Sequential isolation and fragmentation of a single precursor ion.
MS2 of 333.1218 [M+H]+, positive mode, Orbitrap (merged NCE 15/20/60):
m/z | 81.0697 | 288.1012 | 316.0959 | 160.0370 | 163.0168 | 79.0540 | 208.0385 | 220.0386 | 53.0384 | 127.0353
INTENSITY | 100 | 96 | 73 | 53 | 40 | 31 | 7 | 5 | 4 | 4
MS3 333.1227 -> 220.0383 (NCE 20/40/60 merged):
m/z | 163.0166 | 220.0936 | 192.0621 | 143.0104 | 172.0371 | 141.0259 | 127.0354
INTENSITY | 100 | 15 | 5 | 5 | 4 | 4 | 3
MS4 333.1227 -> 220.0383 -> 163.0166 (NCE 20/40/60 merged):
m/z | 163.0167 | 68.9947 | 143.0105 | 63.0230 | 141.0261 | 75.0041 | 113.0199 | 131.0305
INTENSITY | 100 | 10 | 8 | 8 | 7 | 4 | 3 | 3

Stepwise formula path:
C15H17F4N2O2+ -(C6H11NO)-> C9H6F4NO+ -(C2H3NO)-> C7H3F4+
- Predicted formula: C15H16F4N2O2
- Structure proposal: NC(=O)C1(CNC(=O)C(F)(F)c2c(F)cccc2F)CCCC1
